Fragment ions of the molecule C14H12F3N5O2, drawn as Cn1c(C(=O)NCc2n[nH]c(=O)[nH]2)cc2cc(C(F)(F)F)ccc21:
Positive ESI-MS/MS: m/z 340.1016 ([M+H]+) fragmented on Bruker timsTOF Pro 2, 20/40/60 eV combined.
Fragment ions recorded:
strong (>30%): 157.0266 226.0481
medium (5-30%): 198.0527
weak (<5%): 98.0352 137.0198 200.0685 320.0958 340.1026
